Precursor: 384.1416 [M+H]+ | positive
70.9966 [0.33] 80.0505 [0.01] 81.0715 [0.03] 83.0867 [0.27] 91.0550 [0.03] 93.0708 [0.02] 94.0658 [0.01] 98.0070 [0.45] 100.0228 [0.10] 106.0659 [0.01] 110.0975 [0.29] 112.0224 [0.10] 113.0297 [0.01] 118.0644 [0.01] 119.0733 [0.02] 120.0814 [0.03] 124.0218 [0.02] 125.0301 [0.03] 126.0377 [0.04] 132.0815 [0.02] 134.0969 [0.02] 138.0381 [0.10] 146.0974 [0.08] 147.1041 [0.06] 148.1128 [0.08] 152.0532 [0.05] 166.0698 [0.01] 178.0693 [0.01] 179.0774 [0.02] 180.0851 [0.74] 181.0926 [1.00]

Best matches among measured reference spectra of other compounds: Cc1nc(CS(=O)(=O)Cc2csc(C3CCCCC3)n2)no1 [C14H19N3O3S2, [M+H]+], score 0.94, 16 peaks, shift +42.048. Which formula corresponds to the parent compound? C17H25N3O3S2. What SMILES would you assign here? CC(C)(C)c1nc(CS(=O)(=O)Cc2csc(C3CCCCC3)n2)no1. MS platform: Bruker timsTOF Pro 2. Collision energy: 60 eV. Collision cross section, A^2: 192.0.
